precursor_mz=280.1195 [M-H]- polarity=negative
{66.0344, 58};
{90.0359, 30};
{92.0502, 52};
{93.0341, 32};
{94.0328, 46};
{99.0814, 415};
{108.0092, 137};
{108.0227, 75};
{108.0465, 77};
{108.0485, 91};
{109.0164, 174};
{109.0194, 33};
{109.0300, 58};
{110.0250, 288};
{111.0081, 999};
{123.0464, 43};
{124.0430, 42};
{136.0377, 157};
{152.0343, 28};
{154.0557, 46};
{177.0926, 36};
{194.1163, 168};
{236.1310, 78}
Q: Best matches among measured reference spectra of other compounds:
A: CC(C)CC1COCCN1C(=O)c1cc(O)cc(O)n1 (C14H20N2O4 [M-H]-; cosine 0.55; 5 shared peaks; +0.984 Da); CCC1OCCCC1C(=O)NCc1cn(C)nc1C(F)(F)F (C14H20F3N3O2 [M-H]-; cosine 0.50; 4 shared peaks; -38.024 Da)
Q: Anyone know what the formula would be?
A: C14H19NO5
Q: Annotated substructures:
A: carboxylic acid, amide, morpholine, furan
Q: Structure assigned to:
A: 5-[3-(2-methylpropyl)morpholine-4-carbonyl]furan-2-carboxylic acid
Q: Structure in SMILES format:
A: CC(C)CC1COCCN1C(=O)c1ccc(C(=O)O)o1
Q: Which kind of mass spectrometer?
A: Bruker timsTOF Pro 2
Q: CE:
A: 40 eV
Q: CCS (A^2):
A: 169.8
